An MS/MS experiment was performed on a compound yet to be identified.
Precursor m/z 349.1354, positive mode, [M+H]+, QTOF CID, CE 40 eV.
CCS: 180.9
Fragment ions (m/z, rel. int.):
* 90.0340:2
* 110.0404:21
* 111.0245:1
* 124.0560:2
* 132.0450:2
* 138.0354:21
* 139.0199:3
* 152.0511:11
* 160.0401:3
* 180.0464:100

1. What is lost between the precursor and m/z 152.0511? C10H12FNO2
2. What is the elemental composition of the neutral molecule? C18H18F2N2O3
3. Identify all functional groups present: amide; benzene ring; aryl fluoride
4. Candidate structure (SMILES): CC(=O)Nc1cc(C(=O)Nc2cc(F)ccc2OC(C)C)ccc1F
